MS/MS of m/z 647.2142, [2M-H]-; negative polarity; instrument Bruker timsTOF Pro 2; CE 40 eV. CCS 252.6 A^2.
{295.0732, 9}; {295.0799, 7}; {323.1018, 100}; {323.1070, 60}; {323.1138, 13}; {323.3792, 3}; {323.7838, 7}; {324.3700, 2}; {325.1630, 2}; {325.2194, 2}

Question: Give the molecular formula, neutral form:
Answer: C18H16N2O4
Question: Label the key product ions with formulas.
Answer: 323.1018 C18H15N2O4-; 295.0732 C16H11N2O4-
Question: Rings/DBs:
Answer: 12
Question: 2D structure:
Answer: C(=O)(Nc1ccc2oc(=O)[nH]c2c1)c1ccccc1OC1CCC1
